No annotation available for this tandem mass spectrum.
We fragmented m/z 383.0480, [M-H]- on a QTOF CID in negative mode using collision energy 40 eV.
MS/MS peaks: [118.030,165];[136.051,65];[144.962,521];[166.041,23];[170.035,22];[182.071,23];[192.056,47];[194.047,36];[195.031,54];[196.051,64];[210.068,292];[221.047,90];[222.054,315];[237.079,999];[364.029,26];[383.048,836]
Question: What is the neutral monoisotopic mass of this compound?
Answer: 384.0545
Question: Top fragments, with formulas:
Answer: 237.079 C13H9N4O-; 222.054 C12H6N4O-; 221.047 C12H5N4O-; 210.068 C12H8N3O-; 192.056 C12H6N3-; 144.962 C6H3Cl2-; 136.051 C6H6N3O-; 118.030 C7H4NO-
Question: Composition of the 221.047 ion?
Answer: C12H5N4O-
Question: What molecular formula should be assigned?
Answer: C19H14Cl2N4O
Question: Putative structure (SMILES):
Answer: Cc1nn(-c2ccc(C#N)cc2)c(NC(=O)c2cc(Cl)cc(Cl)c2)c1C
Question: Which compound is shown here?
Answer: 3,5-dichloro-N-[1-(4-cyanophenyl)-3,4-dimethyl-1H-pyrazol-5-yl]benzamide
